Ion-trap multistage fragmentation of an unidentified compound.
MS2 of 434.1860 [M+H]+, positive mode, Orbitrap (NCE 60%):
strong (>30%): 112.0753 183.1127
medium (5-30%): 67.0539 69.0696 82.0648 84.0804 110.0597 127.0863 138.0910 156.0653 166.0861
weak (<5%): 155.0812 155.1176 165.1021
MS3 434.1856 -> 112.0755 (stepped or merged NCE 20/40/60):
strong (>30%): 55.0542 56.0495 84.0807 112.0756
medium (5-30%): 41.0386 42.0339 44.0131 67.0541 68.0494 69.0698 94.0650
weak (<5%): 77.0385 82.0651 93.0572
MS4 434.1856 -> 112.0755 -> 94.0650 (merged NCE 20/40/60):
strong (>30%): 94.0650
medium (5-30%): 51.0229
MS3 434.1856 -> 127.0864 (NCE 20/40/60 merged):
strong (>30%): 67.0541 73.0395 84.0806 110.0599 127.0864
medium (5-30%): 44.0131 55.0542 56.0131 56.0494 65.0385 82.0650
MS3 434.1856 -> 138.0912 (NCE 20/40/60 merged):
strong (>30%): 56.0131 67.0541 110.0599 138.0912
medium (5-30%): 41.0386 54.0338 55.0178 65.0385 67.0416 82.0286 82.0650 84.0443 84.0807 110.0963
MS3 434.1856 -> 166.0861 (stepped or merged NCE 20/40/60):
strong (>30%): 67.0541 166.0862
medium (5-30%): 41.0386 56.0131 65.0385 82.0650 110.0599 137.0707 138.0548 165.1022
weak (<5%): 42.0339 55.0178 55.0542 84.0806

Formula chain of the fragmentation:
C20H28N5O4S+ -(C14H18N4O3S)-> C6H10NO+ -(H2O)-> C6H8N+
C20H28N5O4S+ -(C14H17N3O3S)-> C6H11N2O+
C20H28N5O4S+ -(C12H16N4O3S)-> C8H12NO+
C20H28N5O4S+ -(C11H16N4O2S)-> C9H12NO2+
- Which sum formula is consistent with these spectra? C20H27N5O4S
- Compound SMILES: NC(=O)C1CCN(C(=O)CCn2cnc3cc(S(=O)(=O)N4CCCC4)ccc32)CC1
- Compound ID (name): 1-{3-[5-(PYRROLIDINE-1-SULFONYL)-1H-1,3-BENZODIAZOL-1-YL]PROPANOYL}PIPERIDINE-4-CARBOXAMIDE
